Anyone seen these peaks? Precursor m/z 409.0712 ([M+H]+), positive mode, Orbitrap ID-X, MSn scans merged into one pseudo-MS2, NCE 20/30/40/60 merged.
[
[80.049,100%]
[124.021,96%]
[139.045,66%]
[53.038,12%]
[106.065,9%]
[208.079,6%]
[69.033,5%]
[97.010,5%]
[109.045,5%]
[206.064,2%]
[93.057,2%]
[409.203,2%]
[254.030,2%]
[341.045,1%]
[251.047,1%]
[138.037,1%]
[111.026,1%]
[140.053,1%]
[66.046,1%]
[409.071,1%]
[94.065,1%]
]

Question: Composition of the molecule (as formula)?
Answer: C18H20N2O3S3
Question: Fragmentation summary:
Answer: 208.079 C11H14NOS+; 139.045 C7H9NS+; 124.021 C6H6NS+; 106.065 C7H8N+; 97.010 C5H5S+; 80.049 C5H6N+; 69.033 C4H5O+; 53.038 C4H5+
Question: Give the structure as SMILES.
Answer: CSc1ccccc1NS(=O)(=O)c1cc2c(s1)CCN(C(=O)C1CC1)C2
Question: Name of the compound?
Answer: 5-CYCLOPROPANECARBONYL-N-[2-(METHYLSULFANYL)PHENYL]-4H,5H,6H,7H-THIENO[3,2-C]PYRIDINE-2-SULFONAMIDE
